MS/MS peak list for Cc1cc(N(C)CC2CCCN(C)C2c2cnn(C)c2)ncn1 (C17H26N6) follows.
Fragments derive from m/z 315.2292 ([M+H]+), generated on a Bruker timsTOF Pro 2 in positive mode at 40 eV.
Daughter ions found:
DOMINANT (30-100%)	95.0610 [C5H7N2+]; 136.0878 [C7H10N3+]
INTERMEDIATE (5-30%)	124.0875 [C6H10N3+]; 135.0924 [C8H11N2+]; 192.1499 [C11H18N3+]
MINOR (0-5%)	93.0450 [C5H5N2+]; 109.0764 [C6H9N2+]; 149.1079 [C9H13N2+]; 161.1075 [C10H13N2+]; 178.1346 [C10H16N3+]
CCS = 175.3
